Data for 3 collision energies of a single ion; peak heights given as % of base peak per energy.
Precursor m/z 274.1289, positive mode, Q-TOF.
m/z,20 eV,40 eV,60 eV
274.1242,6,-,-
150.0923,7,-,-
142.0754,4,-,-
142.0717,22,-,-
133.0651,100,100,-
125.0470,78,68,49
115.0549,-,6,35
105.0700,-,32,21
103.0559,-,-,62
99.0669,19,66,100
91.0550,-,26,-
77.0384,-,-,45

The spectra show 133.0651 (C9H9O+) as the strongest signal at low energy, with 99.0669 (C3H7N4+) taking its place at high energy.
Adduct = [M+H]+
Formula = C13H15N5O2
Smiles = Cn1ncnc1NC(=O)NC1c2ccccc2CC1O
Name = 1-[(1S,2R)-2-hydroxy-2,3-dihydro-1H-inden-1-yl]-3-(1-methyl-1H-1,2,4-triazol-5-yl)urea
